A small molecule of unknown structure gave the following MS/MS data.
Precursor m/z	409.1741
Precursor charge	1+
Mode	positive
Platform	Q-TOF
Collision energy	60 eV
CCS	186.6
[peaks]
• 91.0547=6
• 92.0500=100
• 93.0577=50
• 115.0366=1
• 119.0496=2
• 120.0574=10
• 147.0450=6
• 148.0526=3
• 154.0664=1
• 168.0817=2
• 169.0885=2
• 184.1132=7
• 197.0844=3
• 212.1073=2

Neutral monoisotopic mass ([M+H]+): 409.1741 - 1.0073 = 408.1668 Da
Elemental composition C21H23F3N2O3 (+1.8 ppm, RDBE 10), picked from 145 formulas within 10 ppm.
Interpretation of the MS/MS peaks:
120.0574 C8H8O+, loss of C13H16F3N2O2
93.0577 C6H7N+, loss of C15H17F3NO3
92.0500 C6H6N+, loss of C15H18F3NO3
91.0547 C7H7+, loss of C14H17F3N2O3
Bond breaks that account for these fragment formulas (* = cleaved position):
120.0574 *Oc1c(C)cc(*)cc1C
93.0577 *Cc1cccnc1
92.0500 *Cc1cccnc1
Output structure C1CCC(C(O)C(F)(F)F)N1C(=O)c1cc(C)c(OCc2cccnc2)c(C)c1, formula C21H23F3N2O3.
